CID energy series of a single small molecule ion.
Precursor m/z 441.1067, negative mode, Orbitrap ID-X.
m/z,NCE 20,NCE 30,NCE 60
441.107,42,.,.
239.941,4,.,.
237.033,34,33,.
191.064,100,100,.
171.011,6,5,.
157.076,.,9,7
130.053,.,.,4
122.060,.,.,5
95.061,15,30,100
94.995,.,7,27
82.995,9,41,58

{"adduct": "[M-H]-", "fragments": "237.033 C10H9N2O3S-, 191.064 C10H11N2S-", "formula": "C21H22N4O3S2", "smiles": "Cc1cc(C)n(C(CNS(=O)(=O)c2ccc(-c3coc(C)n3)cc2)c2cccs2)n1"}
